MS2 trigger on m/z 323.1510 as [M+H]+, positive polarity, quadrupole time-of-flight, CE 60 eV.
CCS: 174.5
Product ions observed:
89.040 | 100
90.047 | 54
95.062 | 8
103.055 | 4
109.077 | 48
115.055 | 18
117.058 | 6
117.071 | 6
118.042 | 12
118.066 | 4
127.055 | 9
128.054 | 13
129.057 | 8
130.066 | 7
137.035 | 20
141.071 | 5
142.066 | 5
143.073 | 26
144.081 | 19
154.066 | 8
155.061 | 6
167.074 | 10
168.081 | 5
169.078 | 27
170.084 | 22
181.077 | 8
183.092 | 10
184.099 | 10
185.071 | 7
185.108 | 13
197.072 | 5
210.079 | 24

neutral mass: 322.1430
precursor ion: C18H19N4O2+
fragments: 109.077 C6H9N2+, 90.047 C7H6+, 89.040 C7H5+
formula: C18H18N4O2
rdbe: 12
groups: amide; benzene ring; pyridine; pyrazole
smiles: Cc1cc(C)n(Cc2cccc(C(=O)Nc3cnccc3O)c2)n1
